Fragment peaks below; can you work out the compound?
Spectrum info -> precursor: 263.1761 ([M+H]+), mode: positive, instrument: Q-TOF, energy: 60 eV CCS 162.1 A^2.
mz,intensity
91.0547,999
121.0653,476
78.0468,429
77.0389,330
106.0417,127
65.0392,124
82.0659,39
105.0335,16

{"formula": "C15H22N2O2", "smiles": "CNC(=O)C1CCN(Cc2cccc(OC)c2)CC1"}
